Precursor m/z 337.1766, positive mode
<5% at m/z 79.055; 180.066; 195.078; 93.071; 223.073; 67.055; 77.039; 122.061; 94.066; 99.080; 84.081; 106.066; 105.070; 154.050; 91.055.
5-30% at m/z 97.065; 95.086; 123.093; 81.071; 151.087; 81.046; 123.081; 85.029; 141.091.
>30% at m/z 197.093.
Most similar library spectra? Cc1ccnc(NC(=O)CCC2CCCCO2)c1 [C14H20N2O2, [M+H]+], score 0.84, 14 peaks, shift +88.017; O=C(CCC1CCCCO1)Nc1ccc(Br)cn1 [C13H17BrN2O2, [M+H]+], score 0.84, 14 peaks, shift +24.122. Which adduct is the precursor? [M+H]+. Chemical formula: C17H24N2O5. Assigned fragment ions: 197.093 C9H13N2O3+, 123.093 C7H11N2+, 97.065 C6H9O+, 95.086 C7H11+, 81.071 C6H9+. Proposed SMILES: O=C(O)c1cc(C2CCN(C(=O)CCC3CCCCO3)CC2)no1. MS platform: Bruker timsTOF Pro 2. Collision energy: 40 eV. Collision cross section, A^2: 181.9.
